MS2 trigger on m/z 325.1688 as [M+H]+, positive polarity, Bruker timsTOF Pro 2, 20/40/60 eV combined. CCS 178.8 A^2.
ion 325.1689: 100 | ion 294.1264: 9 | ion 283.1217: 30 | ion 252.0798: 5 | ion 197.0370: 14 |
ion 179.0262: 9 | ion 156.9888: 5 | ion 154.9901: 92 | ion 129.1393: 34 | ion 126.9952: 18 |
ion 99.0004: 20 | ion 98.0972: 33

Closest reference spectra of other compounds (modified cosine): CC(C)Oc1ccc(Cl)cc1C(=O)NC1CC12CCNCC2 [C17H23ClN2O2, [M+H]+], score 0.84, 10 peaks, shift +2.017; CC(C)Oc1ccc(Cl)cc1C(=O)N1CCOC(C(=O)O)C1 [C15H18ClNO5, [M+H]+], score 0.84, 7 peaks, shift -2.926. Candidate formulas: C13H18F2N8 (-2.2 ppm), C17H25ClN2O2 (+3.3 ppm), C14H29ClN2O2S (-7.1 ppm); 33 CHNOPSFCl formulas within 10 ppm. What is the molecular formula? C17H25ClN2O2. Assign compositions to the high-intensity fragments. 283.1217 C14H20ClN2O2+; 154.9901 C7H4ClO2+; 129.1393 C7H17N2+; 99.0004 C5H4Cl+; 98.0972 C6H12N+. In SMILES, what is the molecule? CNCC1CCCN(C(=O)c2cc(Cl)ccc2OC(C)C)C1.
